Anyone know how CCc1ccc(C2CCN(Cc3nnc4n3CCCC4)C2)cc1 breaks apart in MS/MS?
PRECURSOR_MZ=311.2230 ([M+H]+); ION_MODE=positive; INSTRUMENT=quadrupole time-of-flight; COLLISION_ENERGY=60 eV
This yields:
pic 91.055 intensité 69 <C7H7+>
pic 115.055 intensité 25 <C9H7+>
pic 117.071 intensité 61 <C9H9+>
pic 119.086 intensité 78 <C9H11+>
pic 129.070 intensité 31 <C10H9+>
pic 130.078 intensité 40 <C10H10+>
pic 131.086 intensité 100 <C10H11+>
pic 159.117 intensité 14 <C12H15+>
Ion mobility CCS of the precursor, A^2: 179.2
